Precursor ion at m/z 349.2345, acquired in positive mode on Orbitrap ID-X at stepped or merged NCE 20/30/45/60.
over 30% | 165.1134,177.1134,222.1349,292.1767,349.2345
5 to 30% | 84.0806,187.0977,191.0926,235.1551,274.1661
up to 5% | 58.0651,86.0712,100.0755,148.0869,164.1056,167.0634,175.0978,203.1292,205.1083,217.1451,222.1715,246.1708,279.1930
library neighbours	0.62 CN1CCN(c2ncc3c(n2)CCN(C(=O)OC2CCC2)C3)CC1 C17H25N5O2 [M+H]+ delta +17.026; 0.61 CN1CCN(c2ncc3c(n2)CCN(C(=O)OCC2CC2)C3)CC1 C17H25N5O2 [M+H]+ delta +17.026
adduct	[M+H]+
neutral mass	348.2274
candidate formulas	C17H28N6O2 (-0.4 ppm), C12H29ClN10 (+2.0 ppm), C14H29FN6O3 (-3.7 ppm); 9 CHNOPSFCl formulas within 5 ppm
formula	C17H28N6O2
fragments	292.1767 C14H22N5O2+, 177.1134 C9H13N4+, 165.1134 C8H13N4+
groups	amide, tertiary amine, piperazine, pyrimidine
smiles	CCCC(=O)NCC(=O)Nc1c(C)nc(N2CCN(C)CC2)nc1C
